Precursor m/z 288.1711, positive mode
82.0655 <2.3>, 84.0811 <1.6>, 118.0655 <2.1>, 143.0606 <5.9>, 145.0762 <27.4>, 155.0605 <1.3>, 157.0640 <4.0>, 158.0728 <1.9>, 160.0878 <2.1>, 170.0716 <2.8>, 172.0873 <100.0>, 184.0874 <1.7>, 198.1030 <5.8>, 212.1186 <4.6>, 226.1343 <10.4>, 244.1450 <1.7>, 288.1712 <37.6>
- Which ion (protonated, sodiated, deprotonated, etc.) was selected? [M+H]+
- Possible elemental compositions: C8H23ClFN7O (+0.6 ppm), C9H21N9S (-0.8 ppm), C16H21N3O2 (+1.6 ppm), C11H24F3N3S (-1.7 ppm), C9H18FN9O (+6.9 ppm); 13 CHNOPSFCl formulas within 10 ppm
- Determine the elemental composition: C16H21N3O2
- What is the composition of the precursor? C16H22N3O2+
- Main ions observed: 226.1343 C14H16N3+; 212.1186 C13H14N3+; 198.1030 C12H12N3+; 172.0873 C10H10N3+; 145.0762 C9H9N2+; 143.0606 C9H7N2+
- 2D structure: n1cnc(N2CCC(OCCO)CC2)c2c(C)cccc12
- Give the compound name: 2-{[1-(5-methylquinazolin-4-yl)piperidin-4-yl]oxy}ethan-1-ol
- Instrument: Bruker timsTOF Pro 2
- Which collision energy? 40 eV
- CCS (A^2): 168.8
